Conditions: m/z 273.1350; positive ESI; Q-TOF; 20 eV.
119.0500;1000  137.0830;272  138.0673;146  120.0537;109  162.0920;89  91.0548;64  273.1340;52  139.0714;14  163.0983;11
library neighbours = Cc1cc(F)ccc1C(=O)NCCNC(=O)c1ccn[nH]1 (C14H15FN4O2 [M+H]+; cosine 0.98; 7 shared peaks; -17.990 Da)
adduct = [M+H]+
neutral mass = 272.1273
formula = C14H16N4O2
fragments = 162.0920 C10H12NO+, 138.0673 C6H8N3O+, 137.0830 C6H9N4+, 119.0500 C8H7O+, 91.0548 C7H7+
rdbe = 9
groups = amide, benzene ring, pyrazole
smiles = Cc1ccccc1C(=O)NCCNC(=O)c1ccn[nH]1
